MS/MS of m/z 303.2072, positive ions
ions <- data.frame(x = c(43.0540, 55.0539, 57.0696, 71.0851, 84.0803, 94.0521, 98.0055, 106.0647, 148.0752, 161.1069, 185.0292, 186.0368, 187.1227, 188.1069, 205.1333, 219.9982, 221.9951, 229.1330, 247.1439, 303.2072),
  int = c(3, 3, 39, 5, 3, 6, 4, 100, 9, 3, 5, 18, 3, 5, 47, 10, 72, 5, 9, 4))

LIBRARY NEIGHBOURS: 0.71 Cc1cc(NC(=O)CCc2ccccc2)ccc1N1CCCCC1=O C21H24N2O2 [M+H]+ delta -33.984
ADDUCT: [M+H]+
CANDIDATE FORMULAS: C11H26N8S (-0.6 ppm), C18H26N2O2 (+1.6 ppm), C17H31ClO2 (-4.4 ppm); 7 CHNOPSFCl formulas within 5 ppm
FORMULA: C18H26N2O2
FRAGMENTS: 247.1439 C14H19N2O2+, 229.1330 C14H17N2O+, 205.1333 C12H17N2O+, 188.1069 C12H14NO+, 148.0752 C9H10NO+, 106.0647 C7H8N+, 71.0851 C5H11+, 57.0696 C4H9+
INSTRUMENT: Orbitrap ID-X
COLLISION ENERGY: NCE 60%
